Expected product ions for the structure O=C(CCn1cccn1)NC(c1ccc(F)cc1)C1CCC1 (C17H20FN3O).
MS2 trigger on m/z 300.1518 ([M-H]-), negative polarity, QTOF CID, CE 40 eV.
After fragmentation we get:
67.0309 100
95.0298 8 C6H4F-
121.0414 7 C6H5N2O-
232.1170 3
Collision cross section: 172.5
